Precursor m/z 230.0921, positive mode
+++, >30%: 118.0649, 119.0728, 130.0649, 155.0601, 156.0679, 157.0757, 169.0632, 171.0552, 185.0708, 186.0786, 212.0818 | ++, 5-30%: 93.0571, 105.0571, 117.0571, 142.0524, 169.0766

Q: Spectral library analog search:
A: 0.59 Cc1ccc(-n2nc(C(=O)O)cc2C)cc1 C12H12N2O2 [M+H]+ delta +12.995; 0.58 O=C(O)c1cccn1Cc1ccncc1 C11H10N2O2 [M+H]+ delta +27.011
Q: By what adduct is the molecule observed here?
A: [M+H]+
Q: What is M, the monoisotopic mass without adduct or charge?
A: 229.0851
Q: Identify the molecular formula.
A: C12H11N3O2
Q: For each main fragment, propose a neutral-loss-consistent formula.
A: 212.0818 C12H10N3O+, 186.0786 C11H10N2O+, 185.0708 C11H9N2O+, 157.0757 C10H9N2+, 155.0601 C10H7N2+
Q: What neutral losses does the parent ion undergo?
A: H2O (water) to 212.0818
Q: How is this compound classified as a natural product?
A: Alkaloids; Nicotinic acid alkaloids
Q: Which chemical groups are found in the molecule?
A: methoxy, pyridine
Q: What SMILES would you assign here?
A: COc1cc(C=NO)nc(-c2ccccn2)c1
Q: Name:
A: (E)-4-Methoxy(2,2'-bipyridine)-6-carboxaldehyde oxime
Q: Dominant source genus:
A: Streptomyces
Q: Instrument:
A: Orbitrap ID-X
Q: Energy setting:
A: NCE 60%
